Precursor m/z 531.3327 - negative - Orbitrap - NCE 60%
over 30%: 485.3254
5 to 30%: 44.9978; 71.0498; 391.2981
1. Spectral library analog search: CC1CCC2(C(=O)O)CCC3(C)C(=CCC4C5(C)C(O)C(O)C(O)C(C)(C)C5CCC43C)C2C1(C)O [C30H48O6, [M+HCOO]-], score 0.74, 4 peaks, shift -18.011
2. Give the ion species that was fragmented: [M+HCOO]-
3. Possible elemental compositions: C30H46O5 (-0.1 ppm), C17H47N10O2PS (+0.7 ppm), C31H50S2 (-1.8 ppm), C21H45F3N6OS (+3.6 ppm), C18H44ClFN10O2 (+4.9 ppm); 34 CHNOPSFCl formulas within 5 ppm
4. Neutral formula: C30H46O5
5. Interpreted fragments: 485.3254 C30H45O5-; 71.0498 C4H7O-; 44.9978 CHO2-
6. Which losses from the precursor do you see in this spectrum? CH2O2 (formic acid from the adduct) to 485.3254
7. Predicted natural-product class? Terpenoids; Triterpenoids
8. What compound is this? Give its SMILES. C1(O)CC(=O)C2(C)C(CCC3(C)C2CC=C2C4CC(C)(C)CCC4(C(=O)O)CCC23C)C1(C)CO
9. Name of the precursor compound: 1-oxo-3beta,23-dihydroxyolean-12-en-28-oic acid
10. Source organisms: Juglans regia
